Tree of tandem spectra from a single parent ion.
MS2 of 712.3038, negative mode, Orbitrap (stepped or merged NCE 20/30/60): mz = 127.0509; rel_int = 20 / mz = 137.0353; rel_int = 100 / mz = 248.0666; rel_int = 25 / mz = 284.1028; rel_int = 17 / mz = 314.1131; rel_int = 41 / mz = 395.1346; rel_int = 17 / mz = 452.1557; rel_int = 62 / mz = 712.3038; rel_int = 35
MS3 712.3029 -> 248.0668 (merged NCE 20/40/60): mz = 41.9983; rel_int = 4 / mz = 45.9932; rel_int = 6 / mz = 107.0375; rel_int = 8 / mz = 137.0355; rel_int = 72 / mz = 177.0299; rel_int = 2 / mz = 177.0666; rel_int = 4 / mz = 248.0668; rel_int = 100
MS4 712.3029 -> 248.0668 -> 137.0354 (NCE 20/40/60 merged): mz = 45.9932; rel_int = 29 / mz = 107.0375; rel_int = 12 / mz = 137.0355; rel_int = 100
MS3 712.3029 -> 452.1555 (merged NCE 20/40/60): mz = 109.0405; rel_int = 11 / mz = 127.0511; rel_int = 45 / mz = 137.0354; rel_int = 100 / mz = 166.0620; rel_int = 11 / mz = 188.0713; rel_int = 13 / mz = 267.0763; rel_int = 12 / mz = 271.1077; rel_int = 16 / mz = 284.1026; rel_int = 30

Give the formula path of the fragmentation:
C32H42N9O10- -(C21H32N6O6)-> C11H10N3O4- -(C5H5NO2)-> C6H5N2O2-
Ion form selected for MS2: [M-H]-. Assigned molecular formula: C32H43N9O10. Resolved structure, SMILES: CC(=O)NC(CCCN=C(N)N)C(=O)NC(CCC(=O)O)C(=O)NC(C(=O)NC(Cc1ccccc1)C(=O)Nc1ccc([N+](=O)[O-])cc1)C(C)O. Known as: RETF.
